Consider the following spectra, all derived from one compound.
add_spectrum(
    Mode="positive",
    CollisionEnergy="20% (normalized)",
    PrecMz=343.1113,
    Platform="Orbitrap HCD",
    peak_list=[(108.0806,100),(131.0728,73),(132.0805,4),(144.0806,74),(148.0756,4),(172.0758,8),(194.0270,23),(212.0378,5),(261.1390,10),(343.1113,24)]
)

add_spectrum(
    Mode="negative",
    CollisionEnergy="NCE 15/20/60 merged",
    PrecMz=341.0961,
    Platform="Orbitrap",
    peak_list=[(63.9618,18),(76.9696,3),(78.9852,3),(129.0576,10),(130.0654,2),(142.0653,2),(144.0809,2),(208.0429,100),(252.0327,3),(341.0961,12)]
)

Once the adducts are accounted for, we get 342.1040 from 343.1113 as [M+H]+; 342.1034 from 341.0961 as [M-H]-.
Question: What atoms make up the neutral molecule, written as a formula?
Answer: C18H18N2O3S
Question: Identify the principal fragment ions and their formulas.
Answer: from the [M+H]+ precursor, 212.0378 C9H10NO3S+; 194.0270 C9H8NO2S+; 132.0805 C9H10N+; 131.0728 C9H9N+; 108.0806 C7H10N+
Question: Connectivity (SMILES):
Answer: Cc1ccc(NC(=O)CS(=O)(=O)c2cn(C)c3ccccc23)cc1
